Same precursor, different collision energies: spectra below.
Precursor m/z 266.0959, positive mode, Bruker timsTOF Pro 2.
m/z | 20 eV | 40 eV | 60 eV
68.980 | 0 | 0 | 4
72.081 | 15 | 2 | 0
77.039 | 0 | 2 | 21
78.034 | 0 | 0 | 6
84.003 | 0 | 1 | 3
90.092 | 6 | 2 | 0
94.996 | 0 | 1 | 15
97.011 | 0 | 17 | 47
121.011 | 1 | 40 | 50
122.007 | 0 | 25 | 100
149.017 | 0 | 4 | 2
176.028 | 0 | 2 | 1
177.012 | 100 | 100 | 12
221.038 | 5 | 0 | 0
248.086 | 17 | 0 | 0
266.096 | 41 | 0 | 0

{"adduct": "[M+H]+", "fragments": "248.086 C12H14N3OS+, 177.012 C8H5N2OS+, 72.081 C4H10N+", "formula": "C12H15N3O2S", "name": "N-ethyl-N-(2-hydroxyethyl)-3-(thiophen-2-yl)-1H-pyrazole-5-carboxamide", "smiles": "CCN(CCO)C(=O)c1cc(-c2cccs2)n[nH]1"}
